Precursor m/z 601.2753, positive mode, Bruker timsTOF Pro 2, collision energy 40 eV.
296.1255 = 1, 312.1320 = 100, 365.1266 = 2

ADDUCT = [2M+Na]+
NEUTRAL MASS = 289.1426
FORMULA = C15H19N3O3
FRAGMENTS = 312.1320 C15H19N3NaO3+
